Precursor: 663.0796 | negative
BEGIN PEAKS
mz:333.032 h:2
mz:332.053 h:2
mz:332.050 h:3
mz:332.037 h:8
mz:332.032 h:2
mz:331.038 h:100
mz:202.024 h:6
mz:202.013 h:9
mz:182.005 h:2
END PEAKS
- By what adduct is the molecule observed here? [2M-H]-
- Molecule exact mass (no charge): 332.0442
- Deduce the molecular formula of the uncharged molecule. C13H11F3N2O3S
- Rings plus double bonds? 8
- Instrument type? Bruker timsTOF Pro 2
- CE: 40 eV
- Collision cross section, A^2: 228.2
